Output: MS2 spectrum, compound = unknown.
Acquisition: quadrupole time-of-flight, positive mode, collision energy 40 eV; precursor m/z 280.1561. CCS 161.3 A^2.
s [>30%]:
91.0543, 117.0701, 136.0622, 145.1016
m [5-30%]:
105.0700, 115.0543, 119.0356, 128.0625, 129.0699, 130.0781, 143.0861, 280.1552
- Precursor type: [M+H]+
- What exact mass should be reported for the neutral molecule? 279.1484
- Interpreted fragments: 145.1016 C11H13+, 136.0622 C5H6N5+, 130.0781 C10H10+, 117.0701 C9H9+, 91.0543 C7H7+
- Which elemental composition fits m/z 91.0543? C7H7+
- Lost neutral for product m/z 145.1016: C5H5N5
- Assigned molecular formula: C16H17N5
- Index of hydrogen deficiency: 11
- Which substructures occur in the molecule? aniline nitrogen; benzene ring; imidazole; pyrimidine
- Report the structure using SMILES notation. c1ccc2c(c1)CCC(CNc1ncnc3nc[nH]c13)C2
- Substance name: N-[(1,2,3,4-tetrahydronaphthalen-2-yl)methyl]-7H-purin-6-amine
